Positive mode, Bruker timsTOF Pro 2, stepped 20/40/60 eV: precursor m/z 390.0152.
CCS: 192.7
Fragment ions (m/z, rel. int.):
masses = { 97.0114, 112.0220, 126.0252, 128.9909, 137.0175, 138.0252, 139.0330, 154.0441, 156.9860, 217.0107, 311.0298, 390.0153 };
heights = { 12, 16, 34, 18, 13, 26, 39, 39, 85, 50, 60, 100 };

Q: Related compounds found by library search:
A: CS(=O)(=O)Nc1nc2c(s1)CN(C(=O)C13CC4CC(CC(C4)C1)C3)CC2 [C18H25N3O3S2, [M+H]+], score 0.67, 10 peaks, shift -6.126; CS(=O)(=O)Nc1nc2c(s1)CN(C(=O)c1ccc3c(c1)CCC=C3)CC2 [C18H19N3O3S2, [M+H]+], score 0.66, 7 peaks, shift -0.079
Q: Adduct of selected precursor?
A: [M+H]+
Q: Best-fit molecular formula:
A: C14H13ClFN3O3S2
Q: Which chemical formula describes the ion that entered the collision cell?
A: C14H14ClFN3O3S2+
Q: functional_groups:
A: amide, sulfonamide, benzene ring, thiazole, aryl fluoride, aryl chloride
Q: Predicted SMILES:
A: c12nc(NS(C)(=O)=O)sc1CN(C(=O)c1ccc(F)c(Cl)c1)CC2
